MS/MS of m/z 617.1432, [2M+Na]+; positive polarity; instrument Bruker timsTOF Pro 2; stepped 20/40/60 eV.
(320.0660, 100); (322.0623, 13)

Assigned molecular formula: C14H16ClNO4
Which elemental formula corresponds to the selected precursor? C28H32Cl2N2NaO8+
Annotate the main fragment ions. 320.0660 C14H16ClNNaO4+
Count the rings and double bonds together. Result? 7
